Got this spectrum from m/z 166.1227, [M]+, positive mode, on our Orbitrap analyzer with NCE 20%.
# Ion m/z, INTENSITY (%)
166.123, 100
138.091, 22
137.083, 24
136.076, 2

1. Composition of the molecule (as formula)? C10H16NO+
2. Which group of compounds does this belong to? Aniline and substituted anilines
3. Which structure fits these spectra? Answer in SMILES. CC[N+](C)(C)c1cccc(O)c1
4. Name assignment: edrophonium
